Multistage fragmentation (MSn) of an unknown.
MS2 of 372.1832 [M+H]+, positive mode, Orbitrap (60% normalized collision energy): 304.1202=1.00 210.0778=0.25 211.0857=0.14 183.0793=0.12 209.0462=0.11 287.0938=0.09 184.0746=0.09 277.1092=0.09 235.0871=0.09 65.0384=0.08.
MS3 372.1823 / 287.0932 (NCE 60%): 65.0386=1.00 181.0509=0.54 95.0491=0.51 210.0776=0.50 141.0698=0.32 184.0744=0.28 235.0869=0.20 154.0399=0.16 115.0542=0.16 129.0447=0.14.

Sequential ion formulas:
C22H22N5O+, minus C5H11N gives C17H11N4O+
{"formula": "C22H21N5O", "smiles": "Nc1ncnc2c1c(-c1ccc(Oc3ccccc3)cc1)nn2C1CCCC1"}
